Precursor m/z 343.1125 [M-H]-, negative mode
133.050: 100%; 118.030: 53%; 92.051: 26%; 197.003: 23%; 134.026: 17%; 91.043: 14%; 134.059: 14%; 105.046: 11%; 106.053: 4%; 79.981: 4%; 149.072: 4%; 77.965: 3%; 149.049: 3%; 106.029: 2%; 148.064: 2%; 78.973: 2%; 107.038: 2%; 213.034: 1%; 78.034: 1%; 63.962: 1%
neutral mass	344.1195
formula	C18H20N2O3S
fragments	197.003 C7H5N2O3S-, 134.059 C8H8NO-, 118.030 C7H4NO-, 92.051 C6H6N-, 91.043 C6H5N-
smiles	CC(=O)Nc1ccc(S(=O)(=O)NC2CCc3cc(C)ccc32)cc1
instrument	Bruker timsTOF Pro 2
collision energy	60 eV
ccs	185.8
